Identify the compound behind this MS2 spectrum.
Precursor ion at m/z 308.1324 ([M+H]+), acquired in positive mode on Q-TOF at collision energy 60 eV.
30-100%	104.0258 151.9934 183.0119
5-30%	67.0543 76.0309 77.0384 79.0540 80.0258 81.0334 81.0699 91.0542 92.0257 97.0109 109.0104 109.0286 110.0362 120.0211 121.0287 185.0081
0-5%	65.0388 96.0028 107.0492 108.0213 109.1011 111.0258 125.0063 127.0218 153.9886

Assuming [M+H]+, what neutral mass results? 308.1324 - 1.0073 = 307.1251 Da.
My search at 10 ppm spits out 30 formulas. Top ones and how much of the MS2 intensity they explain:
C9H21N7OS2 +0.7 ppm, 83%
C16H21NO3S +3.0 ppm, 98%
C11H22ClN5OS +5.7 ppm, 98%
C10H22N5O2PS +6.3 ppm, 74%
C9H18FN7O2S +8.0 ppm, 75%
Rather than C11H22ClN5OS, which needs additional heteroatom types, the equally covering C16H21NO3S is selected (+3.0 ppm, RDBE 7).
Which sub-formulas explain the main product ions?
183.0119 C8H7O3S+, loss of C8H15N
151.9934 C7H4O2S+, loss of C9H18NO
104.0258 C7H4O+, loss of C9H18NO2S
92.0257 C6H4O+, loss of C10H18NO2S
81.0334 C5H5O+, loss of C11H17NO2S
80.0258 C5H4O+, loss of C11H18NO2S
67.0543 C5H7+, loss of C11H15NO3S
Candidate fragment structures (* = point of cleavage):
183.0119 *C(=O)c1ccccc1S(C)(=O)=O
104.0258 *C(=O)c1ccccc1*
Match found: C16H21NO3S / CS(=O)(=O)c1ccccc1C(=O)NCCC1=CCCCC1
